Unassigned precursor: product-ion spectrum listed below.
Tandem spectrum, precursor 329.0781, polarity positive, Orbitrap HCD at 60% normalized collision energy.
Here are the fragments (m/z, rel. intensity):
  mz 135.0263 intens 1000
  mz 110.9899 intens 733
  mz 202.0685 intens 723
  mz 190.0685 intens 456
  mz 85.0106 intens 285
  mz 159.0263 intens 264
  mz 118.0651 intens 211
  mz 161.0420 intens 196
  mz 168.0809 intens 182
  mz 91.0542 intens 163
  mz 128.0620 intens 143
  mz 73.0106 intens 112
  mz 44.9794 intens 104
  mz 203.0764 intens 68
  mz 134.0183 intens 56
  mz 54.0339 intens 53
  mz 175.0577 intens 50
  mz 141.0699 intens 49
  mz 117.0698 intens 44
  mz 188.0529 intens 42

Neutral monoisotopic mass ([M+H]+): 329.0781 - 1.0073 = 328.0708 Da
We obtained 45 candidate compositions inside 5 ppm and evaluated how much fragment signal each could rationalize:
C11H15F3N2O4S +1.1 ppm, 74%
C17H16N2OS2 +1.3 ppm, 100%
C14H17FN2O2S2 -2.2 ppm, 100%
C12H11F3N6S -3.0 ppm, 85%
C15H21O2PS2 -3.8 ppm, 65%
Tied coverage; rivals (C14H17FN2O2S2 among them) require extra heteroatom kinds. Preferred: C17H16N2OS2, +1.3 ppm, RDBE 11.
Breaking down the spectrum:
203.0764 C12H13NS+, loss of C5H4NOS
202.0685 C12H12NS+, loss of C5H5NOS
190.0685 C11H12NS+, loss of C6H5NOS
188.0529 C11H10NS+, loss of C6H7NOS
159.0263 C10H7S+, loss of C7H10N2OS
110.9899 C5H3OS+, loss of C12H14N2S
91.0542 C7H7+, loss of C10H10N2OS2
85.0106 C4H5S+, loss of C13H12N2OS
Which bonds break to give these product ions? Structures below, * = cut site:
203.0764 *Cc1sc(-c2ccccc2C)nc1C
202.0685 *Cc1sc(-c2ccccc2C)nc1C
190.0685 *c1sc(-c2ccccc2C)nc1C
188.0529 *c1sc(-c2ccccc2C)nc1C
We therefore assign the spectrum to Cc1ccccc1-c1nc(C)c(CNC(=O)c2ccsc2)s1, a compound of formula C17H16N2OS2.
